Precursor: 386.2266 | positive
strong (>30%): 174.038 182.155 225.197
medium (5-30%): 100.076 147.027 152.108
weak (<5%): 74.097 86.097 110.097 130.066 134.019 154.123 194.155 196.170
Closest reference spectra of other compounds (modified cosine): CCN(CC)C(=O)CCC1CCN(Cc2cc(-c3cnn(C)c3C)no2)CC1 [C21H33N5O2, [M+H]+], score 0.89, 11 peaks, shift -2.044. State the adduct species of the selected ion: [M+H]+. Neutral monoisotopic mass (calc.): 385.2188. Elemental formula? C22H31N3OS. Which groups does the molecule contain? amide, tertiary amine, benzene ring, piperidine, thiazole. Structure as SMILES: CCN(CC)C(=O)CCC1CCN(Cc2ncc(-c3ccccc3)s2)CC1. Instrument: Bruker timsTOF Pro 2. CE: 40 eV. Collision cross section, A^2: 197.1.
